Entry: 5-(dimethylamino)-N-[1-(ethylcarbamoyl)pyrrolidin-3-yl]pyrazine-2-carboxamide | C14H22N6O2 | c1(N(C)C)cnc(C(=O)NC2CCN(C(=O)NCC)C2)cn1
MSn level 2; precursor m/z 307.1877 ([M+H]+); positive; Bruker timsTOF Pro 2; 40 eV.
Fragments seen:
[70.065 2] [C4H8N+]
[80.037 5] [C4H4N2+]
[95.061 54] [C5H7N2+]
[120.056 2] [C6H6N3+]
[122.072 27] [C6H8N3+]
[149.083 100] [C7H9N4+]
[150.067 73] [C7H8N3O+]
[262.131 18] [C12H16N5O2+]
